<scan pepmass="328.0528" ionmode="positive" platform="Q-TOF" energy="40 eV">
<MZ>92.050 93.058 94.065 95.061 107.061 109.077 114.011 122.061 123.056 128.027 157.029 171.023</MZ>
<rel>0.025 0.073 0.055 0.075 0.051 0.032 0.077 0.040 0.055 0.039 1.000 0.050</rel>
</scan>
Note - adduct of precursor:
[M+H]+
Which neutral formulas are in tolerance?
C11H13N5O3S2 (-1.4 ppm), C13H14ClN3O3S (+3.3 ppm), C7H14Cl2F3N5O2 (-6.5 ppm), C18H14ClNOS (-9.0 ppm); 92 CHNOPSFCl formulas within 10 ppm
Formula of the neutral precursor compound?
C13H14ClN3O3S
Identify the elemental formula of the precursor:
C13H15ClN3O3S+
Exercise: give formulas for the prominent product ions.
114.011 C5H5ClN+; 95.061 C5H7N2+; 93.058 C6H7N+
State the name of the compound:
N-(4-chloro-3-methoxyphenyl)-5H,6H,7H-pyrrolo[1,2-a]imidazole-3-sulfonamide
Structure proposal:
COc1cc(NS(=O)(=O)c2cnc3n2CCC3)ccc1Cl
